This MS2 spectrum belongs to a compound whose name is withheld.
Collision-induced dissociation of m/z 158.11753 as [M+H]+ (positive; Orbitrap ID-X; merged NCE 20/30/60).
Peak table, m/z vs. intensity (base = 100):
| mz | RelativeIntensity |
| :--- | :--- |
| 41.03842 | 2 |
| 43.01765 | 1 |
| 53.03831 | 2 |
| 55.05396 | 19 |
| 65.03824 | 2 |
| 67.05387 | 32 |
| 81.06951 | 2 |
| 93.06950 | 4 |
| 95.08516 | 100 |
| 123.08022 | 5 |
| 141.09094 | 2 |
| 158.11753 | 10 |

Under [M+H]+, neutral M equals 158.11753 - 1.0073 = 157.1103 Da.
Within 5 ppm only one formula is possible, C8H15NO2, with an error of -0.2 ppm and RDBE 2.
Can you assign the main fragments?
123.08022 C8H11O+, loss of H5NO
95.08516 C7H11+, loss of CH5NO2
93.06950 C7H9+, loss of CH7NO2
67.05387 C5H7+, loss of C3H9NO2
55.05396 C4H7+, loss of C4H9NO2
Likely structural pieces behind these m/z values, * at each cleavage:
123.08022 *CC1CCC(C(*)=O)CC1
95.08516 *CC1CCC(*)CC1
93.06950 *CC1CCC(*)CC1
Spectrum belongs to tranexamic acid (C8H15NO2); structure given as NCC1CCC(C(=O)O)CC1.
Chemical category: Amino acids, peptides, and analogues
